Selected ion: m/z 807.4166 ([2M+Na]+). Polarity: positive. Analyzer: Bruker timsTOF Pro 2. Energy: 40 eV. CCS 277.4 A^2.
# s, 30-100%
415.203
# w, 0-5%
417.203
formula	C21H32N2O3S
fragments	415.203 C21H32N2NaO3S+
